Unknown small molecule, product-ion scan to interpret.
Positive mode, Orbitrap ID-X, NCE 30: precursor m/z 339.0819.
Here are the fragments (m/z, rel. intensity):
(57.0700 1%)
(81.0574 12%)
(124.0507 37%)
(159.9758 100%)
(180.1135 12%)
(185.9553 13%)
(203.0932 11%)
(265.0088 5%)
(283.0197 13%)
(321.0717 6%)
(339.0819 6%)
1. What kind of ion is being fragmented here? [M+H]+
2. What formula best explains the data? C14H19BrN4O
3. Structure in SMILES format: CC(CC)n1nc(NC(=O)c2cc(Br)cn2C)cc1C
